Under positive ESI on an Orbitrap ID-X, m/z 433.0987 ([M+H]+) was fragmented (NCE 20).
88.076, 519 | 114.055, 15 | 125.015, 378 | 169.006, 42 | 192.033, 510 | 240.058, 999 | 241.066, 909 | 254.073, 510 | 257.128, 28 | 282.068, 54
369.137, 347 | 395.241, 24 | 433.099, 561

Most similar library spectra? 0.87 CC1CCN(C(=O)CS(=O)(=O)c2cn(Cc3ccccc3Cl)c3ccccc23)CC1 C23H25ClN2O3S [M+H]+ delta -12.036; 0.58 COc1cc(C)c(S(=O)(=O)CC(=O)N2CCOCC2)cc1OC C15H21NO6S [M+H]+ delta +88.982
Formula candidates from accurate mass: C18H24O8S2 (+0.4 ppm), C21H21ClN2O4S (+0.9 ppm), C13H22ClF5N2O4S (+1.2 ppm), C15H22F2O10S (+2.9 ppm), C13H25ClF4N2O3S2 (-3.9 ppm); 155 CHNOPSFCl formulas within 5 ppm
Molecular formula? C21H21ClN2O4S
Q: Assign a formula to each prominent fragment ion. 240.058 C15H11ClN+, 192.033 C6H10NO4S+, 88.076 C4H10NO+
Output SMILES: O=C(CS(=O)(=O)c1cn(Cc2ccc(Cl)cc2)c2ccccc12)N1CCOCC1
